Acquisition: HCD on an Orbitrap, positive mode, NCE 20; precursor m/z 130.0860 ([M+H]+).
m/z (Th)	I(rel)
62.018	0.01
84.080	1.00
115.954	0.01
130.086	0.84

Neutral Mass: 129.0790
Candidate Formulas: C6H11NO2 (-2.0 ppm)
Formula: C6H11NO2
Name: 2-(Pyrrolidin-1-yl)acetic acid
Smiles: O=C(O)CN1CCCC1
